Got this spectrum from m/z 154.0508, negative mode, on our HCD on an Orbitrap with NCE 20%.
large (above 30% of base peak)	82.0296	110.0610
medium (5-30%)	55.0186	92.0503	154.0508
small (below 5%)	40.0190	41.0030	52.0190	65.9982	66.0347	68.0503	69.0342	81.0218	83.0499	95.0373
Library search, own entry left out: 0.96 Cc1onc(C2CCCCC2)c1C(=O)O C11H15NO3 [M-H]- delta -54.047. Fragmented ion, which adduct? [M-H]-. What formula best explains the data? C7H9NO3. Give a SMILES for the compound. CCc1noc(C)c1C(=O)O.
